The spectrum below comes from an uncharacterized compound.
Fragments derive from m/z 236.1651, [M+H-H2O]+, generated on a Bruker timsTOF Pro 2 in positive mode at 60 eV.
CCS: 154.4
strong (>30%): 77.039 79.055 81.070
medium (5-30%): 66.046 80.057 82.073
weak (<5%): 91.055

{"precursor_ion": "C14H22NO2+", "formula": "C14H23NO3", "groups": "carboxylic acid, amide", "smiles": "CCC(CC)(CNC(=O)C1CC=CCC1)C(=O)O"}
